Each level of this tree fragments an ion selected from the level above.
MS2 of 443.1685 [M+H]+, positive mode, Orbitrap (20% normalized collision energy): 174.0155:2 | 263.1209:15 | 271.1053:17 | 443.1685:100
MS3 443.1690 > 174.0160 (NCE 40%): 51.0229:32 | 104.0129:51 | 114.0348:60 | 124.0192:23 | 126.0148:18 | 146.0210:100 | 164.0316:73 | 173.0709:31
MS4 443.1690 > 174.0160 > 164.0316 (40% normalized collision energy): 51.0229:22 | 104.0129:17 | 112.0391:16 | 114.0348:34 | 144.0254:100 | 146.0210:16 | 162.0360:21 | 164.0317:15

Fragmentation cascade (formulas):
C23H22F3N4O2+ -(C16H19N3O)-> C7H3F3NO+
Molecular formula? C23H21F3N4O2. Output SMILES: O=C(c1ccc(C(F)(F)F)nc1)N1CCC(Cn2nc(-c3ccccc3)ccc2=O)CC1.
